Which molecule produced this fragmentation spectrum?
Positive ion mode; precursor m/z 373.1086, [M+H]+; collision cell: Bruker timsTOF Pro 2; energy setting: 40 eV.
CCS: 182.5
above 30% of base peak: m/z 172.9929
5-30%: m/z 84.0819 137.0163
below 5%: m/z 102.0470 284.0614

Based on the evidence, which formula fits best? C17H22Cl2N2O3
Structure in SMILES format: CC(C(=O)N1CCC(N(C)CC(=O)O)CC1)c1c(Cl)cccc1Cl
